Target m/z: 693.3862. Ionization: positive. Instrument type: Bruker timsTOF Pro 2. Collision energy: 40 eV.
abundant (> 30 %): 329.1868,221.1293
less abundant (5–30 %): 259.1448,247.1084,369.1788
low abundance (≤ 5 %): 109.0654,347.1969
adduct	[2M+H]+
neutral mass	346.1893
formula	C19H26N2O4
fragments	329.1868 C19H25N2O3+; 259.1448 C15H19N2O2+; 247.1084 C13H15N2O3+; 221.1293 C12H17N2O2+
name	2-(1-hydroxycyclopentyl)-N-(3,3,5-trimethyl-4-oxo-2,3,4,5-tetrahydro-1,5-benzoxazepin-7-yl)acetamide
smiles	CN1C(=O)C(C)(C)COc2ccc(NC(=O)CC3(O)CCCC3)cc21
